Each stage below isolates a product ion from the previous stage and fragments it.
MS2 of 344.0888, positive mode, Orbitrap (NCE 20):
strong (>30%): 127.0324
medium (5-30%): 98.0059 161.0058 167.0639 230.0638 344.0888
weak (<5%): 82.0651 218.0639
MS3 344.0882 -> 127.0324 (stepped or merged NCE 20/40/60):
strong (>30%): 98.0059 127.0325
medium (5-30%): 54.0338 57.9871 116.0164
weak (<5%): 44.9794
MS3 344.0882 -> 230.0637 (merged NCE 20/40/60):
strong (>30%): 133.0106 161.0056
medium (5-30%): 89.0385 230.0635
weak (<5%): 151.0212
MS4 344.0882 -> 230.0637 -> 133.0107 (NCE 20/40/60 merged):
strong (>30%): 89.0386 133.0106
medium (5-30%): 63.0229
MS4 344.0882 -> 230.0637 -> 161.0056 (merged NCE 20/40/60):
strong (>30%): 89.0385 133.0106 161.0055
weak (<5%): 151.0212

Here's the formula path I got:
C17H18N3OS2+ -(C12H11NOS)-> C5H7N2S+
C17H18N3OS2+ -(C4H6N2S)-> C13H12NOS+ -(C5H7NO)-> C8H5S+
C17H18N3OS2+ -(C4H6N2S)-> C13H12NOS+ -(C4H7N)-> C9H5OS+
{"adduct": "[M+H]+", "formula": "C17H17N3OS2", "smiles": "O=C(NCC1CCN1Cc1nccs1)c1csc2ccccc12"}
